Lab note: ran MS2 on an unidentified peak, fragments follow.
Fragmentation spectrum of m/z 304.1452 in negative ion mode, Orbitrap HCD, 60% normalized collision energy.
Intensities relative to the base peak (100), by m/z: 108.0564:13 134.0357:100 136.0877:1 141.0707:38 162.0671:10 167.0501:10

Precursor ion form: [M-H]-. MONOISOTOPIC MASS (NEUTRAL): 305.1528. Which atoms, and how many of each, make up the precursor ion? C19H18N3O-. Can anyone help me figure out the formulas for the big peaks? 141.0707 C11H9-, 134.0357 C6H4N3O-, 108.0564 C5H6N3-. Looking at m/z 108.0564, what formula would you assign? C5H6N3-. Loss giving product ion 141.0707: C8H9N3O. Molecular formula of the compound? C19H19N3O. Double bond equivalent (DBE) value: 12. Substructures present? amide; benzene ring; pyrazole. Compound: CDK5 inhibitor 20-223. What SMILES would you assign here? O=C(Cc1ccc2ccccc2c1)Nc1cc(C2CCC2)[nH]n1.
